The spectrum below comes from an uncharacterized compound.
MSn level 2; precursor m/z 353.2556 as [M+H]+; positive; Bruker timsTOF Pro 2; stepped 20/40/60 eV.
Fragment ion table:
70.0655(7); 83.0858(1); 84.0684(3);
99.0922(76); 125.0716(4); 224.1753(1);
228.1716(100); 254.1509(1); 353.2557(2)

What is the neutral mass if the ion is [M+H]+? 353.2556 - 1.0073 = 352.2483 Da.
At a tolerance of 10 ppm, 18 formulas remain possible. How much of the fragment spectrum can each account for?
C11H32N10OS +0.6 ppm, 98%
C16H37N2O4P -2.2 ppm, 98%
C18H32N4O3 +2.5 ppm, 100%
C11H29FN10O2 +6.9 ppm, 99%
Coverage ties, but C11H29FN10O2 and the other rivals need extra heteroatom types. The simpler C18H32N4O3 is right (+2.5 ppm; RDBE 5).
Explained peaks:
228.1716 C11H22N3O2+, loss of C7H11NO
125.0716 C6H9N2O+, loss of C12H24N2O2
99.0922 C5H11N2+, loss of C13H22N2O3
70.0655 C4H8N+, loss of C14H25N3O3
The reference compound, CC1CN(C(=O)CN2CCN(C(=O)NC3CCCCC3)CC2)CCO1, has the formula C18H32N4O3.
